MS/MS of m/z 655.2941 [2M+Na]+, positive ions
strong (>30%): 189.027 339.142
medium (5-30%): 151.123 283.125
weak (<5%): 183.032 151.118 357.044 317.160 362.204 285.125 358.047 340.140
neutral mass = 316.1535
formula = C16H20N4O3
precursor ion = C32H40N8NaO6+
fragments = 339.142 C16H20N4NaO3+, 189.027 C7H6N2NaO3+, 151.123 C9H15N2+
groups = carboxylic acid; amide; pyridine; pyrazole
name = 6-{[1-(1,3,5-trimethyl-1H-pyrazol-4-yl)propyl]carbamoyl}pyridine-2-carboxylic acid
smiles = Cc1c(C(CC)NC(=O)c2cccc(C(=O)O)n2)c(C)nn1C
instrument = Bruker timsTOF Pro 2
collision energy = 40 eV
ccs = 249.1
